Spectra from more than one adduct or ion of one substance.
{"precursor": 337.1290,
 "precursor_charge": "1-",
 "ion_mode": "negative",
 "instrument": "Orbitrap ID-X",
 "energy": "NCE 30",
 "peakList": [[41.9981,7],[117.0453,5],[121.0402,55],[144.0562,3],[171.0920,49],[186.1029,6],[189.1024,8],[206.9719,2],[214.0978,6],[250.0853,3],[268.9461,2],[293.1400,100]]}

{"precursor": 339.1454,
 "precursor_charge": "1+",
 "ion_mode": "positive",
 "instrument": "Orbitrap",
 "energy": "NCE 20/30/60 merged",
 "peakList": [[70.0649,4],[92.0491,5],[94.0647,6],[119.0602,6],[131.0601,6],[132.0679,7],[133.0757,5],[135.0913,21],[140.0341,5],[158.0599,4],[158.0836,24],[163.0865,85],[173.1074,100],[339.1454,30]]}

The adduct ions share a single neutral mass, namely 338.1363 from 337.1290 as [M-H]-, 338.1381 from 339.1454 as [M+H]+.
formula	C18H18N4O3
fragments	from the [M-H]- precursor, 293.1400 C17H17N4O-, 189.1024 C11H13N2O-, 171.0920 C11H11N2-, 121.0402 C6H5N2O-, 41.9981 CNO-
smiles	CC(C)C(NC(=O)c1ccc(C(=O)O)cn1)c1nc2ccccc2[nH]1
